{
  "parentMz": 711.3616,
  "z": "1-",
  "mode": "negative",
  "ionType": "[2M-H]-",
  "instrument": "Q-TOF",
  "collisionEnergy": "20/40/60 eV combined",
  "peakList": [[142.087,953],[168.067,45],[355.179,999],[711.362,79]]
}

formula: C19H24N4O3
rdbe: 10
smiles: Cc1cc(NC(=O)NC2CCC(C(=O)O)CC2)n(Cc2ccccc2)n1
